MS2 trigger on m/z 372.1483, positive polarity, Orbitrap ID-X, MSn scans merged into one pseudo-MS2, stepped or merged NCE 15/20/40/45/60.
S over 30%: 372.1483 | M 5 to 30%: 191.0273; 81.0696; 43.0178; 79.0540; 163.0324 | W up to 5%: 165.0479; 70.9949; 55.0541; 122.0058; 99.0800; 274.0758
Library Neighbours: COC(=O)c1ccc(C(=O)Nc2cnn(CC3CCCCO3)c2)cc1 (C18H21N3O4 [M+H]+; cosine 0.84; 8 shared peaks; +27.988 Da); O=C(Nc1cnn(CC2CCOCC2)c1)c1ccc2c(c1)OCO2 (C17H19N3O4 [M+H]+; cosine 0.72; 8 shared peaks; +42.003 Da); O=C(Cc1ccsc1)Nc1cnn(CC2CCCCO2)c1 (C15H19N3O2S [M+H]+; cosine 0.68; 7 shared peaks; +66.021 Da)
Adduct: [M+H]+
Neutral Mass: 371.1416
Formula: C18H21N5O2S
Fragments: 191.0273 C9H7N2OS+, 163.0324 C8H7N2S+, 81.0696 C6H9+, 79.0540 C6H7+, 43.0178 C2H3O+
Smiles: Cc1nc(-n2cccc2)sc1C(=O)Nc1cnn(CC2CCCCO2)c1
